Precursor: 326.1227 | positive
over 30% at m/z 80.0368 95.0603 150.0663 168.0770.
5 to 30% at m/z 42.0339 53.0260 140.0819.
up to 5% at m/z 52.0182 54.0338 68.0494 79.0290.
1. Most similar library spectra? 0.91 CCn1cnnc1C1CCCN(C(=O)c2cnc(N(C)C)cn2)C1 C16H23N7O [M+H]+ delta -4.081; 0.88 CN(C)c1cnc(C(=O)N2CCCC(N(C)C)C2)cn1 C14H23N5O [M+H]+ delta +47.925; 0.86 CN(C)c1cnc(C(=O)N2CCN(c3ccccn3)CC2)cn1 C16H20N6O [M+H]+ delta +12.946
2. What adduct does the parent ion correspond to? [M+H]+
3. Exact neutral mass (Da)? 325.1150
4. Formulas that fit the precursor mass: C9H20FN7OS2 (-0.2 ppm), C10H20ClN5O5 (+0.4 ppm), C14H14F3N5O (+1.2 ppm), C16H20FNO3S (+1.9 ppm), C12H19N7S2 (+3.3 ppm); 21 CHNOPSFCl formulas within 5 ppm
5. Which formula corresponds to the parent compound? C14H14F3N5O
6. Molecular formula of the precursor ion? C14H15F3N5O+
7. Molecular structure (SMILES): CN(C)c1cnc(C(=O)N(CC(F)(F)F)c2ccccn2)cn1
8. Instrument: Orbitrap ID-X, MSn scans merged into one pseudo-MS2
9. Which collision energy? merged NCE 15/20/40/60
